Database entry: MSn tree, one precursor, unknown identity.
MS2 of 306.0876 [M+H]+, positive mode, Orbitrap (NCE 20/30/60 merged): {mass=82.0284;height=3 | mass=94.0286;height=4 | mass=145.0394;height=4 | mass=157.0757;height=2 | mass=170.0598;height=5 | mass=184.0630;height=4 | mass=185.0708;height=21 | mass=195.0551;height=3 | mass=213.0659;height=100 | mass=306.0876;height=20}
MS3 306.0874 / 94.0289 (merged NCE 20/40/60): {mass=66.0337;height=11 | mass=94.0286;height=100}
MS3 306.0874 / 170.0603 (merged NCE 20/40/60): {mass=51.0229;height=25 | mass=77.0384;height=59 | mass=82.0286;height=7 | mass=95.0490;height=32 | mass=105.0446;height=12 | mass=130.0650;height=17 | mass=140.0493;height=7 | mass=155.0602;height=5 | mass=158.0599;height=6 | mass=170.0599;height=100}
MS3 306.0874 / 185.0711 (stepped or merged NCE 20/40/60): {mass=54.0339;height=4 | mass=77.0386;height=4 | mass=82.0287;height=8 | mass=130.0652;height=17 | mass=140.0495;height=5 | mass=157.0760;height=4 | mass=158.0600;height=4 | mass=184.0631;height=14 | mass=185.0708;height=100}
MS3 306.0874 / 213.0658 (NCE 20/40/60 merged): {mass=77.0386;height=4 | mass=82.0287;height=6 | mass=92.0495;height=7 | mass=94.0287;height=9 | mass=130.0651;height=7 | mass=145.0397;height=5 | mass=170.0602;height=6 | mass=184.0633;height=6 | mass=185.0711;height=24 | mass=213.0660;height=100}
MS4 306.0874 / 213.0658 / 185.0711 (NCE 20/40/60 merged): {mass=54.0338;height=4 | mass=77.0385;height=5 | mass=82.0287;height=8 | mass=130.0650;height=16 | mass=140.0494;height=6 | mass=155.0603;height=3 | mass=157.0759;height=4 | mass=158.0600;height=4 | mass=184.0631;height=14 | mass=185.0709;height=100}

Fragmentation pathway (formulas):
C17H12N3O3+, minus C12H8N2O2 gives C5H4NO+
C17H12N3O3+, minus C6H3NO2 gives C11H9N2O+
C17H12N3O3+, minus C5H3NO gives C12H9N2O2+, minus CO gives C11H9N2O+
Which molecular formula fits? C17H11N3O3
Candidate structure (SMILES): c1ccoc1C=Nn1c(-c2ccco2)nc2ccccc2c1=O
Can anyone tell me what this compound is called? 2-(2-furyl)-3-[(2-furylmethylene)amino]-4(3H)-quinazolinone
